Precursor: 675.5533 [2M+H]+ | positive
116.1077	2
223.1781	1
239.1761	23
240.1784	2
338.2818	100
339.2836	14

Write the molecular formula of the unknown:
C19H35N3O2
Identify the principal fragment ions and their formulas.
338.2818 C19H36N3O2+; 239.1761 C13H23N2O2+
Notes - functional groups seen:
alcohol; tertiary amine; urea; piperidine
2D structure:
CC1CCN(C2CCC(NC(=O)N3CCCC(O)C3C)CC2)CC1
MS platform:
Bruker timsTOF Pro 2
Collision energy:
40 eV
CCS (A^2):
278.2
